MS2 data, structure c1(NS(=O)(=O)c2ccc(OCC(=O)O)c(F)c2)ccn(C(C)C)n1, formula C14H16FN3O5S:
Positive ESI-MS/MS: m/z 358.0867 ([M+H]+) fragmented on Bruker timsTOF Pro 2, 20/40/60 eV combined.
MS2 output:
82.041;12
83.048;15
125.040;4 (C7H6FO+)
125.095;5
127.019;6
146.003;7
149.052;6
158.992;4 (C6H4FO2S+)
165.046;4
190.042;5
191.049;12
204.057;6
232.992;5 (C8H6FO5S+)
250.063;10
316.040;36 (C11H11FN3O5S+)
358.088;100 (C14H17FN3O5S+)
